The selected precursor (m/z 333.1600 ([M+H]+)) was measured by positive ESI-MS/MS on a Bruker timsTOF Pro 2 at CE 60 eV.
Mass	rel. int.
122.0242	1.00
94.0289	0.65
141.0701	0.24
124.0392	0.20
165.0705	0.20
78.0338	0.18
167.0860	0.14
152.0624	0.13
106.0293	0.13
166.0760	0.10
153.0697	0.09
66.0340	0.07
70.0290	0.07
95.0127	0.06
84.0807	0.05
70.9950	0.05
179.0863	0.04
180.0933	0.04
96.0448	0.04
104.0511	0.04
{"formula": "C21H20N2O2", "smiles": "O=C(c1ccc(O)nc1)N1CCC(c2cccc3ccccc23)CC1"}
